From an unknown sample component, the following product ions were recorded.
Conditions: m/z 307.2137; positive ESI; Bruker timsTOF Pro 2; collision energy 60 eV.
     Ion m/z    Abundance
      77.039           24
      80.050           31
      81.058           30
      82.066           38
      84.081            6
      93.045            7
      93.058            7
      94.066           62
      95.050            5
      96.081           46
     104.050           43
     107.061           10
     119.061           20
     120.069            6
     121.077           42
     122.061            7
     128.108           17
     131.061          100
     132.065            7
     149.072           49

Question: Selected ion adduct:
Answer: [M+H]+
Question: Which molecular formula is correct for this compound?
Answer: C16H26N4O2
Question: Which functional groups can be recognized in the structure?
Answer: amide, methoxy, tertiary amine, pyrrolidine, pyrimidine
Question: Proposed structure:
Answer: COC1CC(CN(C)C(=O)c2cncnc2C(C)C)N(C)C1
